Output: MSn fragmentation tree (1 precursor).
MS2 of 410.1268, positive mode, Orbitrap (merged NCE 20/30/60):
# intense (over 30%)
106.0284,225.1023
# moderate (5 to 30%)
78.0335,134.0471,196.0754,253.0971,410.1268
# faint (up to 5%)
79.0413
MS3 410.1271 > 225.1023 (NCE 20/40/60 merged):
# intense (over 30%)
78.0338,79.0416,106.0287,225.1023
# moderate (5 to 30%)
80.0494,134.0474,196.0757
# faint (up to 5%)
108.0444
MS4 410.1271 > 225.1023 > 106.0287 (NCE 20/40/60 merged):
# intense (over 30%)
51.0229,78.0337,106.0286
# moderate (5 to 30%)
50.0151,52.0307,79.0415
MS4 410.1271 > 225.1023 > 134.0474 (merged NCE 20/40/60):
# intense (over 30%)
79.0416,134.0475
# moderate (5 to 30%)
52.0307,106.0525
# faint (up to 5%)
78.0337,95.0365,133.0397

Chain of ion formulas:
C22H21ClN3O3+ -(C8H8ClNO2)-> C14H13N2O+ -(C8H9N)-> C6H4NO+
C22H21ClN3O3+ -(C8H8ClNO2)-> C14H13N2O+ -(C7H7)-> C7H6N2O+
1. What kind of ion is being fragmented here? [M+H]+
2. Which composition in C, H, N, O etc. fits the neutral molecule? C22H20ClN3O3
3. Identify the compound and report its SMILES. COc1ccc(NC(=O)C(Cc2ccccc2)NC(=O)c2cccnc2)cc1Cl
